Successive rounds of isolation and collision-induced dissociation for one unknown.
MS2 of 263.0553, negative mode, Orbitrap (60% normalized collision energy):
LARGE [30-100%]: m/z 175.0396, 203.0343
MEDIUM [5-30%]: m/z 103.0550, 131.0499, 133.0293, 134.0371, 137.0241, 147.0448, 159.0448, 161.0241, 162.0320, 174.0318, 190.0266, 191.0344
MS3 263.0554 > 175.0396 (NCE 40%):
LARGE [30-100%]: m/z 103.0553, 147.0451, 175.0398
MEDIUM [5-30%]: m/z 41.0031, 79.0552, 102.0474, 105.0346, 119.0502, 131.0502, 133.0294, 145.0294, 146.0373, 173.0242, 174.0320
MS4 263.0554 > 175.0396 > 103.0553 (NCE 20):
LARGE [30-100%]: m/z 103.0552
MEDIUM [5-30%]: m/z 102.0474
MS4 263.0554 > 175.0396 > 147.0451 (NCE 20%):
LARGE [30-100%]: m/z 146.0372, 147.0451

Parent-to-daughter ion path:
C13H11O6- -(C3H4O3)-> C10H7O3- -(CO)-> C9H7O2-
ADDUCT	[M-H]-
FORMULA	C13H12O6
CLASS	1-benzopyrans
SMILES	CC1(O)Cc2oc3cc(O)c(O)cc3c(=O)c2CO1
NAME	Penialidin F
